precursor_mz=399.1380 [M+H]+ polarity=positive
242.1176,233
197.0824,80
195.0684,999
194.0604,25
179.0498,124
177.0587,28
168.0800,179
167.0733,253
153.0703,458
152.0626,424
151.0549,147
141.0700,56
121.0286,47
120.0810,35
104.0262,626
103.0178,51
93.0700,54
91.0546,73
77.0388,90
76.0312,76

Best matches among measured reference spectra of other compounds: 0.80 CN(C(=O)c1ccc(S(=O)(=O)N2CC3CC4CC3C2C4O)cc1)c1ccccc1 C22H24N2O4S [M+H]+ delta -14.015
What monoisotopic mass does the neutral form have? 398.1300
Best-fit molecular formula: C21H22N2O4S
Parent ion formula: C21H23N2O4S+
For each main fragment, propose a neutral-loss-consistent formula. 179.0498 C13H7O+, 168.0800 C12H10N+, 104.0262 C7H4O+
Groups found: amide; alcohol; sulfonamide; benzene ring; pyrrolidine
Common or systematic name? 4-({2-hydroxy-4-azatricyclo[4.2.1.0,3,7]nonan-4-yl}sulfonyl)-N-phenylbenzamide
Structure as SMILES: O=C(Nc1ccccc1)c1ccc(S(=O)(=O)N2CC3CC4CC3C2C4O)cc1
Instrument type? Bruker timsTOF Pro 2
Energy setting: 60 eV
CCS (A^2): 203.2
